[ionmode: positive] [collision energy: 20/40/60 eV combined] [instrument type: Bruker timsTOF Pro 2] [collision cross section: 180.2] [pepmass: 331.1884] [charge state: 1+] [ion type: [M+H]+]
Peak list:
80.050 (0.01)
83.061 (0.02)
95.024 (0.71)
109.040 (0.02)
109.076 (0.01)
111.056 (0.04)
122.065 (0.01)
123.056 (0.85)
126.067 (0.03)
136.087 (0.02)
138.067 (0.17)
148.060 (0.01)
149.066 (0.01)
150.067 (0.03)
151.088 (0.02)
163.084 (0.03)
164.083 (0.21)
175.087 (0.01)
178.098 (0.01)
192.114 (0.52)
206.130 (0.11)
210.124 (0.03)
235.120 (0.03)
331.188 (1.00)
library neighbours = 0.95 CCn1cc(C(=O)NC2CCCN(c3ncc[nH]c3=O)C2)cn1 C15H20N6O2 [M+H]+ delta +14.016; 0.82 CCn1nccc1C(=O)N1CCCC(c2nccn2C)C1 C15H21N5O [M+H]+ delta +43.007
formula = C16H22N6O2
precursor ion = C16H23N6O2+
fragments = 192.114 C10H14N3O+; 164.083 C8H10N3O+; 138.067 C6H8N3O+; 123.056 C6H7N2O+; 95.024 C4H3N2O+
smiles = CCn1cc(C(=O)NC2CCCN(c3nccn(C)c3=O)C2)cn1
